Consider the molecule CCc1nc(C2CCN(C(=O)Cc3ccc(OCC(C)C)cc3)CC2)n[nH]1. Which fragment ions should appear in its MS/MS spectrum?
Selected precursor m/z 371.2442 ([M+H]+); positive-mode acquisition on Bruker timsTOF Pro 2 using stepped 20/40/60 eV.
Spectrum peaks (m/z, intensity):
      m/z Rel. Int.       ion
=============================
  77.0391         4     C6H5+
  82.0657         4    C5H8N+
  98.0716         4   C4H8N3+
 107.0494        62    C7H7O+
 124.0871         6  C6H10N3+
 136.0874         3  C7H10N3+
 138.1028         6  C7H12N3+
 152.1186         3  C8H14N3+
 164.1184        13  C9H14N3+
 179.1294        29  C9H15N4+
 181.1452        96  C9H17N4+
 371.2444       100 C21H31N4O2+
Ion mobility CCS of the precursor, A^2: 196.8
